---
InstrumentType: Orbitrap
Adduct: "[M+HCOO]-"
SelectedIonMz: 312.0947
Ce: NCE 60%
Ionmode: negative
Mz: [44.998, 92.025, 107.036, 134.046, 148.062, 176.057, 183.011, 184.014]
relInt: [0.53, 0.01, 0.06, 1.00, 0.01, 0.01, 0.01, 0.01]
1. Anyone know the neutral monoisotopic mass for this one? 267.0968
2. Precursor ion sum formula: C11H14N5O6-
3. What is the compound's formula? C10H13N5O4
4. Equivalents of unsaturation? 7
5. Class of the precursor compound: Nucleosides, nucleotides, and analogues / Purine nucleosides
6. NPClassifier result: Carbohydrates > Nucleosides > Purine nucleos(t)ides
7. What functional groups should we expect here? alcohol; imidazole; pyrimidine
8. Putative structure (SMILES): Nc1ncnc2c1ncn2C1OC(CO)C(O)C1O
9. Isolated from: Crocus sativus, Ophiocordyceps sinensis, among others
